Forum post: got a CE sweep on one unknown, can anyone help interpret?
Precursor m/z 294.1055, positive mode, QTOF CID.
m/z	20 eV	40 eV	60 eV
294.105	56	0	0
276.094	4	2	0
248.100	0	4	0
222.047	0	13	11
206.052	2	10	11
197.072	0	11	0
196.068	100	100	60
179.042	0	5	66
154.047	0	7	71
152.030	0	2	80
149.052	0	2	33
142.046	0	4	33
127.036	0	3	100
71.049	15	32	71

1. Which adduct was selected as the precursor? [M+H]+
2. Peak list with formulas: 222.047 C10H6F2N3O+; 206.052 C10H6F2N3+; 196.068 C9H8F2N3+; 179.042 C9H5F2N2+; 71.049 C4H7O+
3. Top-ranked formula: C14H13F2N3O2
4. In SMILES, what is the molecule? O=C(Nc1cc(-c2c(F)cccc2F)[nH]n1)C1CCCO1
